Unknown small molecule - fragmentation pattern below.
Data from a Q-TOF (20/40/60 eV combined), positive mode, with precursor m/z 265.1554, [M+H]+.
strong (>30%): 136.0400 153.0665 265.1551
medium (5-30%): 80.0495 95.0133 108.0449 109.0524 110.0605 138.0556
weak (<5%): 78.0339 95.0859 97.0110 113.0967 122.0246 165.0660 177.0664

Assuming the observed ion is [M+H]+, M is 265.1554 - 1.0073 = 264.1481 Da.
Tolerance 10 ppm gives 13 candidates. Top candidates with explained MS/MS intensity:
C14H20N2O3 +2.8 ppm, 96%
C9H21ClN6O +6.0 ppm, 51%
C7H17FN8O2 +8.6 ppm, 18%
Fragment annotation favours C14H20N2O3, with a +2.8 ppm error and RDBE of 6.
Top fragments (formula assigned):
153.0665 C7H9N2O2+, loss of C7H12O
138.0556 C7H8NO2+, loss of C7H13NO
136.0400 C7H6NO2+, loss of C7H15NO
110.0605 C6H8NO+, loss of C8H13NO2
109.0524 C6H7NO+, loss of C8H14NO2
108.0449 C6H6NO+, loss of C8H15NO2
95.0133 C5H3O2+, loss of C9H18N2O
The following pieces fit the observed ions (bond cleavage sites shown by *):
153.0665 *NC(=O)c1ccc(=O)n(C)c1
138.0556 *C(=O)c1ccc(=O)n(C)c1
136.0400 *C(=O)c1ccc(=O)n(C)c1
110.0605 *c1ccc(=O)n(C)c1
These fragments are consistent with 1-methyl-6-oxo-N-[1-(oxolan-2-yl)propyl]-1,6-dihydropyridine-3-carboxamide, C14H20N2O3 (CCC(NC(=O)c1ccc(=O)n(C)c1)C1CCCO1).
